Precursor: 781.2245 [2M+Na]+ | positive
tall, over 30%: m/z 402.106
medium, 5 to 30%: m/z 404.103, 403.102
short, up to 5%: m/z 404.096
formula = C18H19F2N3O2S
instrument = Bruker timsTOF Pro 2
collision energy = 40 eV
ccs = 244.6
